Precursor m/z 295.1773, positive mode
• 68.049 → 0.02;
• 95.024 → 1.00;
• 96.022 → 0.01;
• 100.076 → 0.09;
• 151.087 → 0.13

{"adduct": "[M+H]+", "formula": "C14H22N4O3", "precursor_ion": "C14H23N4O3+", "fragments": "151.087 C8H11N2O+, 100.076 C5H10NO+, 95.024 C4H3N2O+", "groups": "amide; methoxy; pyrrolidine; pyrazole", "smiles": "n1(C(C)(C)C)cc(C(=O)N2CC(OC)CC2C(N)=O)cn1", "instrument": "Bruker timsTOF Pro 2", "collision_energy": "40 eV", "ccs": "171.2"}
